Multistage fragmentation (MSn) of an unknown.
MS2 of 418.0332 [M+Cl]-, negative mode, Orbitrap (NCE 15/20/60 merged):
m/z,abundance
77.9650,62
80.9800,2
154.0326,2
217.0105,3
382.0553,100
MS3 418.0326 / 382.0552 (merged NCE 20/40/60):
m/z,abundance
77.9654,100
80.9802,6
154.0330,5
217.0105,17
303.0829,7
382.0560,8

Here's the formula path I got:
C12H21ClN3O5S3-, minus ClH gives C12H20N3O5S3-
FORMULA: C12H21N3O5S3
CLASS: Thienothiazines
SMILES: CCNC1CN(CCCOC)S(=O)(=O)c2sc(S(N)(=O)=O)cc21
NAME: Brinzolamide
